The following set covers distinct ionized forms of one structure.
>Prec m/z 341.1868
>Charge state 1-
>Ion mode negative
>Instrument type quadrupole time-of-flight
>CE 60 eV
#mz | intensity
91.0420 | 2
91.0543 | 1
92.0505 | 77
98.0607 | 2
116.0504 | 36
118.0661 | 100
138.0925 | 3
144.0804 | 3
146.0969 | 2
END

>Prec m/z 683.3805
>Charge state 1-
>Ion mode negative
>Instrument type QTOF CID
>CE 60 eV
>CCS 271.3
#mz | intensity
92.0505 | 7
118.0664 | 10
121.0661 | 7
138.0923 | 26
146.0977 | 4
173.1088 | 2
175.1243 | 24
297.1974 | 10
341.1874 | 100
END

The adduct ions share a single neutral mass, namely 342.1941 from 341.1868 as [M-H]-; 342.1939 from 683.3805 as [2M-H]-.
{"formula": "C20H26N2O3", "fragments": "from the [2M-H]- precursor, 341.1874 C20H25N2O3-, 297.1974 C19H25N2O-, 175.1243 C11H15N2-, 138.0923 C8H12NO-, 118.0664 C8H8N-", "smiles": "O=C(O)c1cccc(NC2CCN(C(=O)C(C3CC3)C3CC3)CC2)c1", "name": "3-{[1-(2,2-dicyclopropylacetyl)piperidin-4-yl]amino}benzoic acid"}
